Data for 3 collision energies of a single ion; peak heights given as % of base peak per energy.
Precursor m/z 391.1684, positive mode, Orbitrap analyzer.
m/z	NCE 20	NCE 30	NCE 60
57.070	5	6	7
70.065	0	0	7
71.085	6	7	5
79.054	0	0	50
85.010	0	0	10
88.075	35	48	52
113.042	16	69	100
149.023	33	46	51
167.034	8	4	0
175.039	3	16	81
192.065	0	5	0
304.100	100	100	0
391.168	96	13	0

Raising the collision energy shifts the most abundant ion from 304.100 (C16H18NO3S+) to 113.042 (C6H9S+).
adduct: [M+H]+
fragments: 304.100 C16H18NO3S+, 175.039 C10H7O3+, 113.042 C6H9S+, 88.075 C4H10NO+
formula: C20H26N2O4S
smiles: COc1cccc2cc(C(=O)NCC3(N4CCOCC4)CCSCC3)oc12
